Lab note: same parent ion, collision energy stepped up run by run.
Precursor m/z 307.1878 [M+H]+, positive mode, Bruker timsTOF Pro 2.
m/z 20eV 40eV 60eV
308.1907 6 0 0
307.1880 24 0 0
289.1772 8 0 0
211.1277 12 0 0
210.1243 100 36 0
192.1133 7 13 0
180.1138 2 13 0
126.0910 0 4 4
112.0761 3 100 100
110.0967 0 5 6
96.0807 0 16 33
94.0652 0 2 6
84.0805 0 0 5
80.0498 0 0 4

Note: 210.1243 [C10H16N3O2+] is the top peak at low CE, replaced by 112.0761 [C6H10NO+] once the energy is high.
1. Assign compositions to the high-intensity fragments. 210.1243 C10H16N3O2+, 192.1133 C10H14N3O+, 180.1138 C9H14N3O+, 112.0761 C6H10NO+, 96.0807 C6H10N+
2. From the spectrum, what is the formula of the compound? C14H22N6O2
3. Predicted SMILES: C(C)n1ncnc1CN1CCCC(O)(Cc2nc(C)no2)C1
